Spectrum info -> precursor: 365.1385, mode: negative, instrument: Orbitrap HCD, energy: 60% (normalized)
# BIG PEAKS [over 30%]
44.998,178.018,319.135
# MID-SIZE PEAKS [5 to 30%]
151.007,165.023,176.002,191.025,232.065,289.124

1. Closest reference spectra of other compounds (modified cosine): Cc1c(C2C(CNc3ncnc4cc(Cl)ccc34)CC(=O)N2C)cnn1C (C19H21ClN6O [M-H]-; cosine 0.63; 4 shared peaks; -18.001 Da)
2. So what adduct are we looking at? [M+HCOO]-
3. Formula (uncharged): C16H21ClN4O
4. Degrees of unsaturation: 8
5. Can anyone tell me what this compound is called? 7-chloro-N-(4-morpholin-4-ylbutyl)quinazolin-4-amine
6. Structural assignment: C1COCCN1CCCCNc1ncnc2cc(Cl)ccc12
